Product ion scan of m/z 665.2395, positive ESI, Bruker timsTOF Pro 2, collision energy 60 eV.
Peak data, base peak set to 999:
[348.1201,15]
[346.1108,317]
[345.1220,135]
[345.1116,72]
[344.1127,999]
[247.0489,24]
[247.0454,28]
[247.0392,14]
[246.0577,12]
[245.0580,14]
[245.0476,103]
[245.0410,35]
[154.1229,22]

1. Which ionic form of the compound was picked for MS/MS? [2M+Na]+
2. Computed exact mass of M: 321.1244
3. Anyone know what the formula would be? C16H20ClN3O2
4. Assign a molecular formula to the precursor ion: C32H40Cl2N6NaO4+
5. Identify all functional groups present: amide; pyridine; aryl chloride
6. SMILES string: O=C(NC1(C(=O)NCC2CC2)CCCC1)c1ccc(Cl)cn1
